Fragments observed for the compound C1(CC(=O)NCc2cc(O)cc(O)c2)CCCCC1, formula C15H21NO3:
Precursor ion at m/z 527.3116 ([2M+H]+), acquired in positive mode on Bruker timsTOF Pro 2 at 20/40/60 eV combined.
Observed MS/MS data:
Strong (>30%):
264.159 [C15H22NO3+]
Medium (5-30%):
123.044 [C7H7O2+], 140.072 [C7H10NO2+]
Weak (<5%):
125.095 [C8H13O+]
